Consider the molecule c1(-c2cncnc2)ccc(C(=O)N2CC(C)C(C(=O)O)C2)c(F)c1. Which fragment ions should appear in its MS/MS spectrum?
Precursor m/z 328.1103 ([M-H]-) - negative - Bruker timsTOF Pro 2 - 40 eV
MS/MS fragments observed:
103.031:10 153.045:100 173.052:66
CCS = 184.4
